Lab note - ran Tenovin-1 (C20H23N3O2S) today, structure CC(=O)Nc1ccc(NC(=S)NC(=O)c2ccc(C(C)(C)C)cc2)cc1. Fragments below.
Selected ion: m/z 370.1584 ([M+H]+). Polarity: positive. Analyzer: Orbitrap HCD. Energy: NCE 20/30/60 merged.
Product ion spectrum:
M/Z = 57.070; 91.054; 93.057; 105.070; 118.077; 122.060; 146.073; 151.087; 161.096; 178.123; 193.043; 370.159
I = 19; 5; 2; 7; 3; 5; 13; 8; 100; 78; 4; 6
